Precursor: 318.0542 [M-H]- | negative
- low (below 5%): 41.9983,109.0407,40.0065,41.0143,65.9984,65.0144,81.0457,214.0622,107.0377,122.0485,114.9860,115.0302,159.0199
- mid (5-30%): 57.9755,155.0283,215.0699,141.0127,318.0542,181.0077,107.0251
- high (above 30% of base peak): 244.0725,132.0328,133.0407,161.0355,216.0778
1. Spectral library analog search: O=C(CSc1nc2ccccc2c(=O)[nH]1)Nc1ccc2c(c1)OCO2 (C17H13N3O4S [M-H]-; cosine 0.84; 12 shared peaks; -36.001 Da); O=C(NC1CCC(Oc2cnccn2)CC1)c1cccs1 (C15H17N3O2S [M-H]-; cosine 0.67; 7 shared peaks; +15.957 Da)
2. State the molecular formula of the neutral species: C14H13N3O4S
3. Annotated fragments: 181.0077 C7H5N2O2S-; 155.0283 C6H7N2OS-; 141.0127 C5H5N2OS-; 109.0407 C5H5N2O-; 107.0251 C5H3N2O-; 57.9755 CNS-; 41.9983 CNO-
4. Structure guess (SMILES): Cc1cc(=O)nc(SCC(=O)Nc2ccc3c(c2)OCO3)[nH]1
5. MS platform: Orbitrap ID-X, MSn scans merged into one pseudo-MS2
6. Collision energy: merged NCE 20/30/40/60
